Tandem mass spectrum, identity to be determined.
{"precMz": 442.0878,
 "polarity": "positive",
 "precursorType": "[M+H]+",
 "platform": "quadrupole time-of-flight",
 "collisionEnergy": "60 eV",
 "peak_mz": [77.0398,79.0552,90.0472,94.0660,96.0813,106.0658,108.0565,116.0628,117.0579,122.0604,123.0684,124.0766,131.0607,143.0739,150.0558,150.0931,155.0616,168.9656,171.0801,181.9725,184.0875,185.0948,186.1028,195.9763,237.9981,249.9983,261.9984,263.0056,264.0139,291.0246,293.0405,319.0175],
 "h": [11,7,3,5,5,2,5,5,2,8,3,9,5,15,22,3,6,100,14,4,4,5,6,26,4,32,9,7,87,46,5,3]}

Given [M+H]+, one obtains M = 442.0878 - 1.0073 = 441.0805 Da.
Elemental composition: C20H20BrN5O2, +1.1 ppm, RDBE 13.
Going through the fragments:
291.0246 C12H12BrN4+, loss of C8H9NO2
264.0139 C11H11BrN3+, loss of C9H10N2O2
261.9984 C11H9BrN3+, loss of C9H12N2O2
249.9983 C10H9BrN3+, loss of C10H12N2O2
168.9656 C7H6Br+, loss of C13H15N5O2
150.0558 C8H8NO2+, loss of C12H13BrN4
77.0398 C6H5+, loss of C14H16BrN5O2; phenyl
Substructure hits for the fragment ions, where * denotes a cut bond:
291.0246 *N1CCn2c(Cc3cccc(Br)c3)nnc2C1
168.9656 *Cc1cccc(Br)c1
150.0558 *C(=O)c1noc2c1CCCC2
77.0398 *c1cccc(*)c1
Our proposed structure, O=C(c1noc2c1CCCC2)N1CCn2c(Cc3cccc(Br)c3)nnc2C1, matches the formula C20H20BrN5O2.
A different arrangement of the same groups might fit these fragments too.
